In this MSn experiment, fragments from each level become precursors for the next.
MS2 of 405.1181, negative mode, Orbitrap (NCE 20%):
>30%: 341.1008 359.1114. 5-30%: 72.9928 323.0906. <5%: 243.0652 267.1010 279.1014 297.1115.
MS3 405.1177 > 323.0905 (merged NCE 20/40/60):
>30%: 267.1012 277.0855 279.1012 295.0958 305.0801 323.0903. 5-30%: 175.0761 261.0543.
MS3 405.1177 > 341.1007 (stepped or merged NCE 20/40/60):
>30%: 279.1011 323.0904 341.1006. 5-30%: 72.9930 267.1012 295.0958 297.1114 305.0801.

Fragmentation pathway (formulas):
C20H21O9- -(CH6O4)-> C19H15O5-
C20H21O9- -(CH4O3)-> C19H17O6-
ADDUCT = [M+HCOO]-
FORMULA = C19H20O7
SMILES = CC1CC(=O)C2C(O)(C1)CC(O)C13OC21C(=O)c1cccc(O)c1C3O
